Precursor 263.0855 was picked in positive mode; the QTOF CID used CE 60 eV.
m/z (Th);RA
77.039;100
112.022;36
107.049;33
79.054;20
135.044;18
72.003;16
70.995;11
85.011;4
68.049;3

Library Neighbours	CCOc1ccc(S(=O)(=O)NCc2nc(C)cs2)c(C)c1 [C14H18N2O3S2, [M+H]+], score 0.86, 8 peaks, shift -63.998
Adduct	[M+H]+
Neutral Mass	262.0776
Formula	C13H14N2O2S
Fragments	112.022 C5H6NS+, 107.049 C7H7O+, 77.039 C6H5+
Rdbe	8
Smiles	Cc1ccc(O)c(C(=O)NCc2nc(C)cs2)c1
